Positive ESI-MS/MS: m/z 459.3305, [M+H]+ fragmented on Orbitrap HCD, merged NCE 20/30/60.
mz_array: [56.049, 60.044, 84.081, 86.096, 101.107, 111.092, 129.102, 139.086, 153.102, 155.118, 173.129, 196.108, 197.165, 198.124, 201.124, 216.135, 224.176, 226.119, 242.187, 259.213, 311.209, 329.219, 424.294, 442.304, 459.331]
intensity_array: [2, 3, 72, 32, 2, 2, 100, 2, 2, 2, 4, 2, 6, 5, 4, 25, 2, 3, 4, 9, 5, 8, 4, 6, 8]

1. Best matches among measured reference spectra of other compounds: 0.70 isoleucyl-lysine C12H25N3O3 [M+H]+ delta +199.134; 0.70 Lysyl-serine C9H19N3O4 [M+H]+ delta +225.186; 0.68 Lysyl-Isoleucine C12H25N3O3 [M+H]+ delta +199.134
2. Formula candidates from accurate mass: C26H47FO3S (+0.5 ppm), C19H39FN10O2 (-2.0 ppm), C20H43N8O2P (-3.1 ppm), C21H42N6O5 (+3.4 ppm), C23H46ClF3N2O (-4.0 ppm); 23 CHNOPSFCl formulas within 5 ppm
3. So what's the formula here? C21H42N6O5
4. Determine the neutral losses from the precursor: H3N (ammonia) to 442.304
5. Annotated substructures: amide, alcohol, primary amine
6. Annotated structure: C(CO)(NC(=O)C(N)CC(C)C)C(=O)NC(CCCCN)C(=O)NC(CC(C)C)C(N)=O
7. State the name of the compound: LSKL, Inhibitor of Thrombospondin (TSP-1)
